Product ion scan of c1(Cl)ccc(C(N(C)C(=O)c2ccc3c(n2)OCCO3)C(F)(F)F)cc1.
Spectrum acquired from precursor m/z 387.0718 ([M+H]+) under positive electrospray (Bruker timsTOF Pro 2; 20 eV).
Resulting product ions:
(136.040, 7.0) | (164.035, 100.0) | (193.003, 15.9) | (387.073, 15.6)
